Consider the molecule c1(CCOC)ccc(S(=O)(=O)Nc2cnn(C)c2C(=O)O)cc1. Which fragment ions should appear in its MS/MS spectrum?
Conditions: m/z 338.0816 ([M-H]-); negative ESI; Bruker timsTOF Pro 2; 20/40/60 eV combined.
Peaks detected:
> 30 % at m/z 199.0439 [C9H11O3S-] 294.0921 [C13H16N3O3S-].
5–30 % at m/z 135.0812 [C9H11O-] 338.0809 [C14H16N3O5S-].
Collision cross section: 172.8
